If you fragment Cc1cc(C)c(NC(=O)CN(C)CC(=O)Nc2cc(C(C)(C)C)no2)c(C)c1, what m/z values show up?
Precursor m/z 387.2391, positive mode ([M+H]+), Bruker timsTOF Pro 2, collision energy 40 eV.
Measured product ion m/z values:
148.113 : 100
219.150 : 73
153.103 : 7
176.108 : 6
125.035 : 5
161.084 : 5
84.045 : 5
101.072 : 4
224.140 : 4
141.103 : 2
